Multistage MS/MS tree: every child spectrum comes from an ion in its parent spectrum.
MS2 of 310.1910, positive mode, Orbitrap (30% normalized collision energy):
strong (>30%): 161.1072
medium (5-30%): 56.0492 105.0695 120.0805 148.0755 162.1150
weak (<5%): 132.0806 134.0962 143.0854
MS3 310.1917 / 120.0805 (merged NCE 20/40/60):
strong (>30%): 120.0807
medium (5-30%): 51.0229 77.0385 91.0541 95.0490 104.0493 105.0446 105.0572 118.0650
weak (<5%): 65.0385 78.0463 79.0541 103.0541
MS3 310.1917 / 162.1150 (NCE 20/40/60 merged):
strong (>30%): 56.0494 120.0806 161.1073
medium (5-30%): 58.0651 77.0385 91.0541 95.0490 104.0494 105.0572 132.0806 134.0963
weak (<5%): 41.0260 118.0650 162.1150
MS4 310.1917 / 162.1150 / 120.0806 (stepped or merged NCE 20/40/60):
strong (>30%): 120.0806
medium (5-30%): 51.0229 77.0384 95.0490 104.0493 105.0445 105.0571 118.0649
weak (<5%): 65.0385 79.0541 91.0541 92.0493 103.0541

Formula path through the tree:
C19H24N3O+, minus C11H14N2O gives C8H10N+
C19H24N3O+, minus C9H10NO gives C10H14N2+, minus C2H4N gives C8H10N+
ADDUCT	[M+H]+
FORMULA	C19H23N3O
SMILES	COc1ccc(C(C)=NN2CCN(c3ccccc3)CC2)cc1
NAME	N-(1-(4-METHOXYPHENYL)ETHYLIDENE)-4-PHENYL-1-PIPERAZINAMINE
